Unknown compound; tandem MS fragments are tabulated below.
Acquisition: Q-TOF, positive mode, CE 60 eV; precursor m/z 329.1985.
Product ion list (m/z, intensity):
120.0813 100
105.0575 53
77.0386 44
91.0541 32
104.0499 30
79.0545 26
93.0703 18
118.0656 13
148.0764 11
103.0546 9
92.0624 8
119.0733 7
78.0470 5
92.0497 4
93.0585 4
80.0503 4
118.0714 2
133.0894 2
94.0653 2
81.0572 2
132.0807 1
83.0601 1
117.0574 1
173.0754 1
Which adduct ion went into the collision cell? [M+H]+
Formula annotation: C18H24N4O2
Which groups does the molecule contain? amide, tertiary amine, aniline nitrogen, benzene ring, piperazine
Which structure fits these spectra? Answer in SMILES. C1CN(C(=O)c2cccc(N(C)C)c2)CCN1Cc1cc(C)on1
